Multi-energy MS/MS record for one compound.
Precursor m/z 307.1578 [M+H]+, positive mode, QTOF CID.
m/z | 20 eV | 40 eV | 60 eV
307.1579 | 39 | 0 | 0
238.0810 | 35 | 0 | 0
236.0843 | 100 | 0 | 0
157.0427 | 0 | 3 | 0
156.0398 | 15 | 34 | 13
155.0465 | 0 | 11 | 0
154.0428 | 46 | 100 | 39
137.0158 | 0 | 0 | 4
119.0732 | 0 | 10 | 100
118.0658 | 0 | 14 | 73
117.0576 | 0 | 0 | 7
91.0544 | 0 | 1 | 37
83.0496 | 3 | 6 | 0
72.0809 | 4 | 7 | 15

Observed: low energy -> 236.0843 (C13H15ClNO+) base peak; high energy -> 119.0732 (C8H9N+) base peak.
Best-fit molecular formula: C17H23ClN2O. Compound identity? N-[2-(2-chlorophenyl)-2-(pyrrolidin-1-yl)ethyl]cyclobutanecarboxamide. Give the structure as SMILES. O=C(NCC(c1ccccc1Cl)N1CCCC1)C1CCC1.
